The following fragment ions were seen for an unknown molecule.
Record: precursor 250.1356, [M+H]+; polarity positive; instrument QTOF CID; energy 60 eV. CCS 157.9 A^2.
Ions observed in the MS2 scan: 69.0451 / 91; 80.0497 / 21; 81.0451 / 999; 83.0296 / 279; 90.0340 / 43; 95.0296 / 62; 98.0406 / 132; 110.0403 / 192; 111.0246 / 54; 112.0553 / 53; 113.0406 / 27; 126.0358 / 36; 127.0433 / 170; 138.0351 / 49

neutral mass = 249.1277
fragments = 110.0403 C6H5FN+, 83.0296 C5H4F+, 81.0451 C4H5N2+
formula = C13H16FN3O
rdbe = 7
smiles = CCCOc1cc(F)ccc1NCc1ncc[nH]1
name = 4-fluoro-N-[(1H-imidazol-2-yl)methyl]-2-propoxyaniline
